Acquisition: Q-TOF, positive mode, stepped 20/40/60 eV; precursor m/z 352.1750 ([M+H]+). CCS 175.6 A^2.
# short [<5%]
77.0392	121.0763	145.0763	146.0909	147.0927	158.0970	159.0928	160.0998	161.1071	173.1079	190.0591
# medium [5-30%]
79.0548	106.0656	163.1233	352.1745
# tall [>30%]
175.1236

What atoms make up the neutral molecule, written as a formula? C17H20F3N5. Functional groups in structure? pyridine; pyrrolidine; pyrimidine; trifluoromethyl. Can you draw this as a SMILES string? Cc1cc(C(F)(F)F)nc(NCc2ccc(C)nc2N2CCCC2)n1.
